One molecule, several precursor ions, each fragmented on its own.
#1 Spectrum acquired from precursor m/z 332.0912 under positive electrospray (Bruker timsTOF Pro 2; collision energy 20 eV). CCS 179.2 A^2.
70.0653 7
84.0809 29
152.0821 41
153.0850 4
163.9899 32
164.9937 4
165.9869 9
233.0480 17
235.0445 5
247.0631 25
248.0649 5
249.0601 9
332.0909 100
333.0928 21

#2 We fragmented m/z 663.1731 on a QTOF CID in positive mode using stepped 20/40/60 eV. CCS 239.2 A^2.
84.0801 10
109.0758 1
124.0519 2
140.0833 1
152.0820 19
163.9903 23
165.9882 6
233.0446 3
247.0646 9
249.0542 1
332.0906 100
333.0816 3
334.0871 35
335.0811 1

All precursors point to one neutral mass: 331.0839 from 332.0912 as [M+H]+, 331.0829 from 663.1731 as [2M+H]+.
- Molecular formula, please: C15H14ClN5O2
- Annotated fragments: from the [2M+H]+ precursor, 332.0906 C15H15ClN5O2+; 163.9903 C8H3ClNO+; 152.0820 C7H10N3O+; 84.0801 C5H10N+
- Molecular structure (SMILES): N1(C(=O)c2cc(C#N)ccc2Cl)CCCCC1c1nc(=O)[nH][nH]1
